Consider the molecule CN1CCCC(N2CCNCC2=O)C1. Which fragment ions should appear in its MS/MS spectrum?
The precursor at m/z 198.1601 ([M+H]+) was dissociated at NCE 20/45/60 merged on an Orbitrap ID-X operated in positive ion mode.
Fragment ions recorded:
Intense, >30%	70.065 [C4H8N+],98.096 [C6H12N+],198.160 [C10H20N3O+]
Moderate, 5-30%	42.034 [C2H4N+],55.054 [C4H7+]
Faint, <5%	44.049 [C2H6N+],56.049 [C3H6N+],96.081 [C6H10N+]
